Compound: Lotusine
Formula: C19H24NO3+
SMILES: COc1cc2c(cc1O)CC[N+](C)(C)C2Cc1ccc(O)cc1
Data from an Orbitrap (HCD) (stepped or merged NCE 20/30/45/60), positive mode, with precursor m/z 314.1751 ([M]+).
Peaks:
58.0648 87
107.0487 27
115.0538 3
121.0644 4
137.0594 3
143.0488 3
145.0644 3
175.0752 4
237.0909 4
269.1171 13
271.1328 3
314.1749 100
